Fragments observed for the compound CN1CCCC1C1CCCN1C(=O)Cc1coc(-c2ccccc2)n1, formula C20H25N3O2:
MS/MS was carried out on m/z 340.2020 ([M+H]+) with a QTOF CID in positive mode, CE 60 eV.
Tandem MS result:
- > 30 %: 103.055, 124.113, 186.056
- 5–30 %: 77.039, 79.055, 84.081, 95.086, 96.081, 105.034, 110.097, 130.066, 158.061
- ≤ 5 %: 83.013, 91.055, 138.128
